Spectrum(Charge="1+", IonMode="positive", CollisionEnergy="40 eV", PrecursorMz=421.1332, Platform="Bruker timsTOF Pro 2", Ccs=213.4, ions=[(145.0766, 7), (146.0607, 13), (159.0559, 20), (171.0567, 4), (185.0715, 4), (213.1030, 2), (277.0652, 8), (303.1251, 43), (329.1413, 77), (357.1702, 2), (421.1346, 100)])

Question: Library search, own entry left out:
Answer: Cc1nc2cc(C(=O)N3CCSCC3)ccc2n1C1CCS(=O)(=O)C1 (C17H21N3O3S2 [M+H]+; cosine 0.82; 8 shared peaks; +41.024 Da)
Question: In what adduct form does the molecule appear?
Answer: [M+H]+
Question: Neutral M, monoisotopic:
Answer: 420.1256
Question: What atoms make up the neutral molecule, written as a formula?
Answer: C22H20N4O3S
Question: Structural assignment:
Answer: Cc1nc2cc(C(=O)Nc3ccc4ncccc4c3)ccc2n1C1CCS(=O)(=O)C1
